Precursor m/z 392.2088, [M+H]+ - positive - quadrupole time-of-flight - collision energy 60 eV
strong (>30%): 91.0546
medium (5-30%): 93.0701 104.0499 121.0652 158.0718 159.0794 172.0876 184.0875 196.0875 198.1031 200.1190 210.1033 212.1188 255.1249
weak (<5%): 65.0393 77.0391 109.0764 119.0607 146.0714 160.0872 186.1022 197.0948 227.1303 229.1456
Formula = C22H25N5O2
Smiles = c1ccccc1-c1nc(C2CCCN(C(=O)NCc3ccccc3OC)C2)n[nH]1
